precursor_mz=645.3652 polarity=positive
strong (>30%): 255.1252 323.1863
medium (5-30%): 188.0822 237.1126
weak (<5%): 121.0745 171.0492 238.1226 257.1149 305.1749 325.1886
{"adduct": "[2M+H]+", "formula": "C19H22N4O", "fragments": "323.1863 C19H23N4O+, 255.1252 C14H15N4O+, 237.1126 C14H13N4+", "groups": "amide, aniline nitrogen, benzene ring, pyrimidine", "smiles": "O=C(Nc1cccc(NC2CCCC2)c1)c1ccnc(C2CC2)n1", "instrument": "Bruker timsTOF Pro 2", "collision_energy": "stepped 20/40/60 eV", "ccs": "270.7"}
